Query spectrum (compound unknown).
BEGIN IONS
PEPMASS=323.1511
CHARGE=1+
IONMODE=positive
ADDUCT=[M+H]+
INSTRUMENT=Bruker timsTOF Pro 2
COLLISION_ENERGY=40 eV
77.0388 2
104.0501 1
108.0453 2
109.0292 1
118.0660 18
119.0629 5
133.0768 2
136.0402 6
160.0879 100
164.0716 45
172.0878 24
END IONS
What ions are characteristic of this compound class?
77.0388 = phenyl
MolecularFormula:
C18H18N4O2
IHD?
12
Compound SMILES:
Cn1c(CNc2cccc3c2OCCO3)nnc1-c1ccccc1
